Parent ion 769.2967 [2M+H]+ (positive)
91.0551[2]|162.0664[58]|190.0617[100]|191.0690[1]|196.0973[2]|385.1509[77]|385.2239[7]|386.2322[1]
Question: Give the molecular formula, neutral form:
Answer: C19H20N4O5
Question: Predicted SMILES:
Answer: Cc1[nH]c2ccnn2c(=O)c1CC(=O)Nc1ccc(OCCCC(=O)O)cc1
Question: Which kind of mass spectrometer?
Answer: Bruker timsTOF Pro 2
Question: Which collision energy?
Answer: stepped 20/40/60 eV
Question: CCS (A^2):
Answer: 259.4
